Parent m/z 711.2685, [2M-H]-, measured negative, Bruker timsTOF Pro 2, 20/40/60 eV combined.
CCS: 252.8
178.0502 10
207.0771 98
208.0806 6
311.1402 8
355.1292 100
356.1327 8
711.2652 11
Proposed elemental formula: C19H20N2O5. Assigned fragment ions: 355.1292 C19H19N2O5-; 311.1402 C18H19N2O3-; 207.0771 C10H11N2O3-; 178.0502 C9H8NO3-. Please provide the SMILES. c1(C(=O)O)ccc(CNC(=O)C2CC(=O)N(Cc3ccc(C)cc3)C2)o1.
